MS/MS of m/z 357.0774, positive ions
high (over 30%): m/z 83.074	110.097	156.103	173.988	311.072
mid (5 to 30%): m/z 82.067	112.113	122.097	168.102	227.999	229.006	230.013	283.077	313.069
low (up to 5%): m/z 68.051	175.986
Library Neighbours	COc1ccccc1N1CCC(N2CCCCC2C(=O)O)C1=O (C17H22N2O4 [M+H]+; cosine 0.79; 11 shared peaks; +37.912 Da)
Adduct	[M+H]+
Candidate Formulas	C16H18Cl2N2O3 (+1.9 ppm), C17H18F2O2S2 (-4.2 ppm), C22H12O5 (+4.6 ppm), C14H13F5O5 (+5.1 ppm), C8H19Cl2FN4O6 (+10.0 ppm); 144 CHNOPSFCl formulas within 10 ppm
Formula	C16H18Cl2N2O3
Fragments	311.072 C15H17Cl2N2O+, 173.988 C7H6Cl2N+, 110.097 C7H12N+
Neutral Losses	CH2O2 (formic acid (or H2O + CO)) to 311.072
Rdbe	8
Name	1'-(2,4-dichlorophenyl)-3-methyl-2'-oxo-[1,3'-bipyrrolidine]-3-carboxylic acid
Smiles	C1CN(c2ccc(Cl)cc2Cl)C(=O)C1N1CCC(C)(C(=O)O)C1
Instrument	Bruker timsTOF Pro 2
Collision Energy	40 eV
Ccs	181.6
